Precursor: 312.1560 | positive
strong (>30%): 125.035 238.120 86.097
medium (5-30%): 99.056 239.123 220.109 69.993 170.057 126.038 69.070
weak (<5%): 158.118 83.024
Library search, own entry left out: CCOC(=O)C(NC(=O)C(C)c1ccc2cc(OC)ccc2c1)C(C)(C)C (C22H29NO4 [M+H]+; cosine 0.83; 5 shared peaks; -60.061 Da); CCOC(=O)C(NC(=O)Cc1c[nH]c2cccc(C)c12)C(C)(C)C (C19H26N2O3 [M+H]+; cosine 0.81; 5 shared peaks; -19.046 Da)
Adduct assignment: [M+H]+
Possible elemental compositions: C15H25N3S2 (-0.9 ppm), C11H22FN3O6 (-1.7 ppm), C7H18F5N7O (-1.9 ppm), C14H21N3O5 (+1.9 ppm); 28 CHNOPSFCl formulas within 10 ppm
Deduce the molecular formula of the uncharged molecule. C14H21N3O5
Putative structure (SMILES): CCOC(=O)C(C)(NC(=O)C(=O)Nc1cc(C)on1)C(C)C
Instrument: Bruker timsTOF Pro 2
CE: 20/40/60 eV combined
Collision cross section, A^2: 178.3
